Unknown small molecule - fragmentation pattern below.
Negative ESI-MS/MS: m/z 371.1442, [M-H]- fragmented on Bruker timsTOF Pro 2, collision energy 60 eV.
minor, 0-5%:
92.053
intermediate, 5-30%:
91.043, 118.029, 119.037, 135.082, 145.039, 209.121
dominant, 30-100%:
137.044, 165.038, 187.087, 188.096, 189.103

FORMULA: C20H24N2O3S
SMILES: Cc1cc(C)c(S(=O)(=O)Nc2ccc(C(=O)N3CCCC3)cc2)c(C)c1
